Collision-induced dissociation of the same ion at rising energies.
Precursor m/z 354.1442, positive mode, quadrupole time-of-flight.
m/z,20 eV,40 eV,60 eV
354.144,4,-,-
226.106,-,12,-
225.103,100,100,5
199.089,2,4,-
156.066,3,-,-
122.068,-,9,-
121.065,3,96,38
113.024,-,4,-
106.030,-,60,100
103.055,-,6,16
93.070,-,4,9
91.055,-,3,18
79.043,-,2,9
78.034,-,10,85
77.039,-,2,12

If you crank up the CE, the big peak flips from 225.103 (C14H13N2O+) to 106.030 (C6H4NO+).
adduct	[M+H]+
fragments	225.103 C14H13N2O+, 106.030 C6H4NO+, 103.055 C8H7+, 91.055 C7H7+, 78.034 C5H4N+, 77.039 C6H5+
formula	C19H19N3O4
smiles	CC(NC(=O)C1(C(=O)O)CC1)c1ccc(NC(=O)c2ccncc2)cc1
